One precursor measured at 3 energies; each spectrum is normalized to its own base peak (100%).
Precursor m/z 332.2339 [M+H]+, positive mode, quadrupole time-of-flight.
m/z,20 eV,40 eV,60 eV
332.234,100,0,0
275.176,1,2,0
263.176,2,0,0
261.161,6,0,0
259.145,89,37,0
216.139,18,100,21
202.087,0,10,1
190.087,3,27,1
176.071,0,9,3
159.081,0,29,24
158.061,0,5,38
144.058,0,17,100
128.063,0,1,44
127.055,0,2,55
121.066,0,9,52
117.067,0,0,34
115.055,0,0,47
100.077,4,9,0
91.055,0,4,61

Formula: C19H29N3O2
Smiles: COc1cccc(C2C(NC(=O)N(C)C(C)C)CCN2C2CC2)c1
